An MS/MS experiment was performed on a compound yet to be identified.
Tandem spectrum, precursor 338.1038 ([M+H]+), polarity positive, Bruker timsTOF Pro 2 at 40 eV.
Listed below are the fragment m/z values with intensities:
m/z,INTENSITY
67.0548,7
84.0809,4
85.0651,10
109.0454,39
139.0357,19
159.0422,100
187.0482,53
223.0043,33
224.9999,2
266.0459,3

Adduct [M+H]+ -> M = 338.1038 - 1.0073 = 337.0965 Da
78 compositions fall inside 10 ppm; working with C14H18F3NO3S (+1.7 ppm; RDBE 5).
Main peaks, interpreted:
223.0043 C8H6F3O2S+, loss of C6H13NO
159.0422 C8H6F3+, loss of C6H13NO3S
139.0357 C8H5F2+, loss of C6H14FNO3S
85.0651 C5H9O+, loss of C9H10F3NO2S
67.0548 C5H7+, loss of C9H12F3NO3S
Substructures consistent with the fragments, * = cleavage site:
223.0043 *S(=O)(=O)c1ccc(CC(F)(F)F)cc1
159.0422 *c1ccc(CC(F)(F)F)cc1
85.0651 *CC1CCOC1
Final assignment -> N-methyl-N-[(oxolan-3-yl)methyl]-4-(2,2,2-trifluoroethyl)benzene-1-sulfonamide, C14H18F3NO3S, CN(CC1CCOC1)S(=O)(=O)c1ccc(CC(F)(F)F)cc1
Closely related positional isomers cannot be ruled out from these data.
